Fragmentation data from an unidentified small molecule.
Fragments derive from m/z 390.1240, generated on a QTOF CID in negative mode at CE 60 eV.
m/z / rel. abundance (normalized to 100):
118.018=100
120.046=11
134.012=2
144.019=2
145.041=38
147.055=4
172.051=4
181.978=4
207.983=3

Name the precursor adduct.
[M-H]-
Anyone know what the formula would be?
C17H21N5O4S
Functional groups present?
sulfonamide, pyridine, pyrazole
Report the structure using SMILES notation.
CCc1noc2ncc(S(=O)(=O)NC3CCOC3c3cnn(CC)c3)cc12
